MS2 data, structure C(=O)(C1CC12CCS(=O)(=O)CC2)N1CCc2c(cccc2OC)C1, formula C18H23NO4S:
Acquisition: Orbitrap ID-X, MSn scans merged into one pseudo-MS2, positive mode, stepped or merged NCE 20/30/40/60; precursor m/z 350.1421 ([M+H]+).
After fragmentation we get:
51.0229:53[C4H3+] 77.0385:38[C6H5+] 79.0541:82[C6H7+] 91.0541:150[C7H7+] 93.0697:285[C7H9+] 95.0490:72[C6H7O+] 103.0541:54[C8H7+] 105.0698:129[C8H9+] 117.0572:61[C8H7N+] 132.0808:69[C9H10N+] 135.0804:323[C9H11O+] 147.0804:32[C10H11O+] 149.0835:28[C9H11NO+] 159.0472:44[C7H11O2S+] 164.1069:999[C10H14NO+] 350.1421:194[C18H24NO4S+]
